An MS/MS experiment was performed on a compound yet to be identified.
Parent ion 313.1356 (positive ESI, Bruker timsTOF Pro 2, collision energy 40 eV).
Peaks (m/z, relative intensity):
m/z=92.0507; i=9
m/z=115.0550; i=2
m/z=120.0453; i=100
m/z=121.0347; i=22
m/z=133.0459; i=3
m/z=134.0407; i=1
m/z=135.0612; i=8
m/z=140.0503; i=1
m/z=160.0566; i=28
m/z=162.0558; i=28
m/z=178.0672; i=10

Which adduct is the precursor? [M+H]+. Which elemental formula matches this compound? C18H17FN2O2. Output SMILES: CC(=O)Nc1ccc(C(=O)N2CCc3cccc(F)c3C2)cc1.
